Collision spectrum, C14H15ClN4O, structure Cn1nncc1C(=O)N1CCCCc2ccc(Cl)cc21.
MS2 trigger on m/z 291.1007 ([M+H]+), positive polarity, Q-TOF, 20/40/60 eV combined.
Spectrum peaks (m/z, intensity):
major (over 30%): 166.006 [C8H5ClNO+], 291.102 [C14H16ClN4O+]. moderate (5 to 30%): 102.034 [C7H4N+], 138.011 [C7H5ClN+]. minor (up to 5%): 111.000 [C6H4Cl+], 162.011 [C9H5ClN+], 180.021 [C9H7ClNO+].
